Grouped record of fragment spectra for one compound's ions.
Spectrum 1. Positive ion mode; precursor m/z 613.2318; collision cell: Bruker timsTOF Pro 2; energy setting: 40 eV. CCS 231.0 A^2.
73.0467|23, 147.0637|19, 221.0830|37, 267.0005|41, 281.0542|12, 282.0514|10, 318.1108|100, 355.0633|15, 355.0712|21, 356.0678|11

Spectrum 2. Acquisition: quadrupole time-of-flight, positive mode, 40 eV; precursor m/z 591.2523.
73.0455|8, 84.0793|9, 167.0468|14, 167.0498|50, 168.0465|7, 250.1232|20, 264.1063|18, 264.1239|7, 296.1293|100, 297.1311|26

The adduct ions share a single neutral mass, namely 295.1213 from 613.2318 as [2M+Na]+; 295.1225 from 591.2523 as [2M+H]+.
What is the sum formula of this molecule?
C15H18FNO4
Exercise: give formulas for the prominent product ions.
from the [2M+H]+ precursor, 296.1293 C15H19FNO4+, 167.0498 C9H8FO2+, 84.0793 C5H10N+
What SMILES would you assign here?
COCc1cc(C(=O)N2CCC(C)(C(=O)O)C2)ccc1F
